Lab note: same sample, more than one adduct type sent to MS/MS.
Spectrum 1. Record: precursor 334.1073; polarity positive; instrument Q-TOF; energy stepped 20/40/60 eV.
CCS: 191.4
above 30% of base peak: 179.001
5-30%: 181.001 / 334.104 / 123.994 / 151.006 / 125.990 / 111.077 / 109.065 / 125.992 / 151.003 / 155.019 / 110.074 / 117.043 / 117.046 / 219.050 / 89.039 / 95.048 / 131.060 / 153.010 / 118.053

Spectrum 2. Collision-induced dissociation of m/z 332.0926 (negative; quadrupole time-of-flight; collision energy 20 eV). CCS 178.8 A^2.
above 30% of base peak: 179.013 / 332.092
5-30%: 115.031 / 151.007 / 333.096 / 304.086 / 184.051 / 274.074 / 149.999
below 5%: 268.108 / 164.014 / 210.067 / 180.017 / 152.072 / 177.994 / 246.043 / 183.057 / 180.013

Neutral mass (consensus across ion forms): 333.1000 from 334.1073 as [M+H]+, 333.0999 from 332.0926 as [M-H]-
Formula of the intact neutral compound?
C15H16ClN5O2
Assign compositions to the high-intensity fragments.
from the [M+H]+ precursor, 123.994 C6H3ClN+; 109.065 C7H9O+; 95.048 C6H7O+
Please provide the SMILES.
CC1(C)OCC2CC21NC(=O)c1ccc(-n2cnnn2)cc1Cl
